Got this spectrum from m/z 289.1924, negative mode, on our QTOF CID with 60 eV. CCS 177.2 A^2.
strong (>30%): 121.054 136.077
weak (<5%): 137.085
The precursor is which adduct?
[M-H]-
So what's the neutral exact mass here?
290.1994
What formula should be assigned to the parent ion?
C17H25N2O2-
Interpreted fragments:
136.077 C8H10NO-, 121.054 C7H7NO-
Annotate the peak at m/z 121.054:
C7H7NO-
The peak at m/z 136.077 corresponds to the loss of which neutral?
C9H15NO
Formula:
C17H26N2O2
IHD?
6
Which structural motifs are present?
amide; phenol; secondary amine; benzene ring; piperidine
Annotation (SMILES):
C(C(=O)Nc1cc(CC)ccc1O)C(C)C1CCCNC1
Compound:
N-(5-ethyl-2-hydroxyphenyl)-3-(piperidin-3-yl)butanamide
